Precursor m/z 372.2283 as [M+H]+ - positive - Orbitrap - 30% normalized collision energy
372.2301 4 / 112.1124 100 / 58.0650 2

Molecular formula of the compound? C21H29N3O3
Formula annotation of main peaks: 112.1124 C7H14N+
If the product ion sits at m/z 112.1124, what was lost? C14H16N2O3
Give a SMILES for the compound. C1CCN(C)C(CN2CCN(C(=O)c3cc4cccc(OC)c4o3)CC2)C1
